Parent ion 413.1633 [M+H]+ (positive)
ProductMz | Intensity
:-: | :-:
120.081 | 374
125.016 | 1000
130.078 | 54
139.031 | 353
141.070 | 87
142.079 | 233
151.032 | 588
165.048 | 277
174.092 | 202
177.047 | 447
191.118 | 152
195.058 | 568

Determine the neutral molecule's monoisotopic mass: 412.1554
Possible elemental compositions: C18H22F2N4O5 (+0.5 ppm), C23H25ClN2O3 (+1.6 ppm), C21H30ClO4P (-2.4 ppm), C14H24N10OS2 (-3.8 ppm); 159 CHNOPSFCl formulas within 10 ppm
Candidate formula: C23H25ClN2O3
Output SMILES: c1cc(C)ccc1N1CCC(NC(=O)C2(c3ccccc3Cl)CCOCC2)C1=O
MS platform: Bruker timsTOF Pro 2
Which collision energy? 40 eV
CCS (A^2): 199.6
